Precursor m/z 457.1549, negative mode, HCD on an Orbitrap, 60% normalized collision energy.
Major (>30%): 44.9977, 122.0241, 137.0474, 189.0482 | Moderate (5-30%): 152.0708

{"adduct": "[M+HCOO]-", "formula": "C21H24N4O3S", "smiles": "COc1cccc(NC(=O)NCCn2nc(-c3ccsc3)cc2C2CC2)c1OC"}
